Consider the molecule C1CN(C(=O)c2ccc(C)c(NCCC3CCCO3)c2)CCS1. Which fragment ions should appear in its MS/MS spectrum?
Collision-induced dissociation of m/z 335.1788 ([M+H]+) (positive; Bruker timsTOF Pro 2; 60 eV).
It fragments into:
**s [above 30% of base peak]** 164.0710, 148.0761, 146.0605, 120.0812, 118.0655, 117.0577, 91.0548
**m [5-30%]** 144.0810, 131.0734, 81.0703, 79.0547, 71.0499
CCS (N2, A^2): 181.8
